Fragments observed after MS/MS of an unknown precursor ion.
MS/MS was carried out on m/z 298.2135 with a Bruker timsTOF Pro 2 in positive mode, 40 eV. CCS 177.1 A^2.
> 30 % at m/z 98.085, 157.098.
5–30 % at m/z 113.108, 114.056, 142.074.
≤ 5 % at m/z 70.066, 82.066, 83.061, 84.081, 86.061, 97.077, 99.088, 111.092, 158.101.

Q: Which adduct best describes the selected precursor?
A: [M+H]+
Q: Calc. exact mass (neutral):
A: 297.2052
Q: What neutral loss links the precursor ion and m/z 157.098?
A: C8H15NO
Q: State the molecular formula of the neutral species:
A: C15H27N3O3
Q: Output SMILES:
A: CC1CC(C)CN(C(=O)CN2CCN(CC(=O)O)CC2)C1
Q: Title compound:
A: 2-{4-[2-(3,5-dimethylpiperidin-1-yl)-2-oxoethyl]piperazin-1-yl}acetic acid
